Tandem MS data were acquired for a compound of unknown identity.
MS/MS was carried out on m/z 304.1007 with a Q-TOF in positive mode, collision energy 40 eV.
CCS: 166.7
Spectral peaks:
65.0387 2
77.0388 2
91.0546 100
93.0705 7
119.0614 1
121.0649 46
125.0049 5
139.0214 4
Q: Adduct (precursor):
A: [M+H]+
Q: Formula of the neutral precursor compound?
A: C16H17NO3S
Q: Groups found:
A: amide; phenol; methoxy; thioether; benzene ring
Q: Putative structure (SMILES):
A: COc1ccccc1CNC(=O)CSc1ccc(O)cc1
Q: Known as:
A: 2-[(4-hydroxyphenyl)sulfanyl]-N-[(2-methoxyphenyl)methyl]acetamide
